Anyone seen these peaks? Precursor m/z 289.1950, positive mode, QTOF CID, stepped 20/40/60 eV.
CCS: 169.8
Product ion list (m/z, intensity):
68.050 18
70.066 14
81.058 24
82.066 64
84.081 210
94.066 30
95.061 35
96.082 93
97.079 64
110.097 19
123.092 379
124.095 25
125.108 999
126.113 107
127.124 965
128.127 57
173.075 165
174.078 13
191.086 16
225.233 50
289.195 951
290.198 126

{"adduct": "[M+H]+", "formula": "C14H28N2O2S", "smiles": "CCCC(CCC)S(=O)(=O)N1CCN2CCCC2C1"}
